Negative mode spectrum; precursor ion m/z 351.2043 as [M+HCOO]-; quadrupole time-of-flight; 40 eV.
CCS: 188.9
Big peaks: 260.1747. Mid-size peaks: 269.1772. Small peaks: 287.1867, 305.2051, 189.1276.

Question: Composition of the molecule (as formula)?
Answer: C16H26N4O2
Question: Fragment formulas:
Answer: 287.1867 C16H23N4O-, 269.1772 C16H21N4-, 260.1747 C15H22N3O-
Question: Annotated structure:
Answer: CC(C)c1cc(N2CCCC(O)(C(N)=O)C2)nc(C(C)C)n1
